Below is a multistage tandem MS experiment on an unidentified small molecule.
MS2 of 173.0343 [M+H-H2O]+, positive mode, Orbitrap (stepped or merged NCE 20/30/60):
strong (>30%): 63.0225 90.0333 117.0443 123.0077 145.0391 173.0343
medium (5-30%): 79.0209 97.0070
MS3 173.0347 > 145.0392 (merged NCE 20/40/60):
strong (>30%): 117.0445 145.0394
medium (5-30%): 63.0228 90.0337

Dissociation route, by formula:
C9H5N2O2+ -(CO)-> C8H5N2O+
Give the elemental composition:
C9H6N2O3
How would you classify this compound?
Diazanaphthalenes
SMILES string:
O=C(O)c1c[nH]c2ccncc2c1=O
What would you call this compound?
4-HYDROXY-1,6-NAPHTHYRIDINE-3-CARBOXYLIC ACID
